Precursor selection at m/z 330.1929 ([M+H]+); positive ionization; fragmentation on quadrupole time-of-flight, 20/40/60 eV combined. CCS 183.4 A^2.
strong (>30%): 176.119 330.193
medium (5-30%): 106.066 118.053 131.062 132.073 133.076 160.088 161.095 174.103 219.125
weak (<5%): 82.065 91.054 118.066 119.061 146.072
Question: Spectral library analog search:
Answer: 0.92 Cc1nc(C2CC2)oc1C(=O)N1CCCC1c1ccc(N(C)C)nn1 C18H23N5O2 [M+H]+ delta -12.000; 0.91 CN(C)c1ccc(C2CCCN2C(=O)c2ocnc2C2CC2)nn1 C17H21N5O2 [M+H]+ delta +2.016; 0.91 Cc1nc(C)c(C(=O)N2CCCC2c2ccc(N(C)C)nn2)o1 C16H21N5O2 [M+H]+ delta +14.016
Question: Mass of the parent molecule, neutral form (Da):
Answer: 329.1852
Question: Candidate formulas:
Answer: C17H23N5O2 (+1.4 ppm), C12H23F4N5O (+5.3 ppm), C10H28N5O5P (+8.6 ppm); 26 CHNOPSFCl formulas within 10 ppm
Question: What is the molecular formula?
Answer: C17H23N5O2
Question: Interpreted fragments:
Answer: 219.125 C11H15N4O+; 176.119 C10H14N3+; 174.103 C10H12N3+; 160.088 C9H10N3+; 133.076 C8H9N2+; 131.062 C8H7N2+; 119.061 C7H7N2+; 118.053 C7H6N2+
Question: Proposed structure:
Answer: CCc1nc(C)c(C(=O)N2CCCC2c2ccc(N(C)C)nn2)o1
